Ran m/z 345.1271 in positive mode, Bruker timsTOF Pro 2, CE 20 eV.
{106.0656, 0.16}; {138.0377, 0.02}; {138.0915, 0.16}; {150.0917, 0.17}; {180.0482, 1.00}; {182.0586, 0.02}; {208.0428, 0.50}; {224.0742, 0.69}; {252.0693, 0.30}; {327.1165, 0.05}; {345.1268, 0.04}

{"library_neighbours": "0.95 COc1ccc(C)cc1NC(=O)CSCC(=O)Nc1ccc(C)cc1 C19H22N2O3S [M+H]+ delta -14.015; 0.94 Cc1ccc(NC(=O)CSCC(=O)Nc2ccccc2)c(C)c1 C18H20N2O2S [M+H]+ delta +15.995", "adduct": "[M+H]+", "formula": "C18H20N2O3S", "rdbe": "10", "smiles": "c1c(C)ccc(OC)c1NC(=O)CSCC(=O)Nc1ccccc1"}
